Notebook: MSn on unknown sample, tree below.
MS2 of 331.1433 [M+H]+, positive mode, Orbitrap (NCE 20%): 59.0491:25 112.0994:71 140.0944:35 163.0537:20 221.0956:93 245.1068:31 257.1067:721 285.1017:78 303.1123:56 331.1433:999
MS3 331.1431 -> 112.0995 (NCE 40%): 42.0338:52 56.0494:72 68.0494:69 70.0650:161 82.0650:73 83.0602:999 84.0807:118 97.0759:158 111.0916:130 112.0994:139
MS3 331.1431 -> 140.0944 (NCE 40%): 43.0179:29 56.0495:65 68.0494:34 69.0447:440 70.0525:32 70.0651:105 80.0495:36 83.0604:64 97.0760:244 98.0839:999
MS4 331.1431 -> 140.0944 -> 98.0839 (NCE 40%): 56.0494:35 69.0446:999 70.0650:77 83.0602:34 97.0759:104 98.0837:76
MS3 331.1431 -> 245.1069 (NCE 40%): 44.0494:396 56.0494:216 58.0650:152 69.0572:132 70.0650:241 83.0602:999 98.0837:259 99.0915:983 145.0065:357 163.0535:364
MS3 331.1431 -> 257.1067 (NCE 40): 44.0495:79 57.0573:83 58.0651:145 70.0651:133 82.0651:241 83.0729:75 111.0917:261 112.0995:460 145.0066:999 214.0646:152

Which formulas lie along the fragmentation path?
C13H23N4O4S+ -(C7H11N2O4S)-> C6H12N2+
C13H23N4O4S+ -(C6H11N2O3S)-> C7H12N2O+ -(C2H2O)-> C5H10N2+
C13H23N4O4S+ -(C4H6O2)-> C9H17N4O2S+
C13H23N4O4S+ -(C3H6O2)-> C10H17N4O2S+
Q: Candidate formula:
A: C13H22N4O4S
Q: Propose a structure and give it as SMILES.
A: C(=O)(COCC)N1CCCN(S(=O)(=O)c2cnn(C)c2)CC1
